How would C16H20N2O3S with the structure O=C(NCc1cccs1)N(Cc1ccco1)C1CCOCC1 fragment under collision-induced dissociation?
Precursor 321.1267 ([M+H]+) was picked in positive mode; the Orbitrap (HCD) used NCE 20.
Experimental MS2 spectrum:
81.0332 : 100,
114.0911 : 28,
97.0104 : 16,
102.0911 : 14,
177.0371 : 8,
70.0648 : 4,
112.0214 : 2,
182.1178 : 2
